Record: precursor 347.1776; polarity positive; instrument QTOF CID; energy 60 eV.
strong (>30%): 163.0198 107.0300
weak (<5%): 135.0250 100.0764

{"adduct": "[M+H]+", "neutral_mass": "346.1693", "candidate_formulas": "C19H23FN2O3 (+3.0 ppm), C16H28Cl2N4 (+3.5 ppm), C16H25ClF2N4 (-9.4 ppm); 56 CHNOPSFCl formulas within 10 ppm", "formula": "C19H23FN2O3", "precursor_ion": "C19H24FN2O3+", "fragments": "163.0198 C9H4FO2+; 107.0300 C7H4F+; 100.0764 C5H10NO+", "rdbe": "9", "smiles": "CCC1CN(C(=O)c2cc3cccc(F)c3o2)CC1N1CCOCC1"}
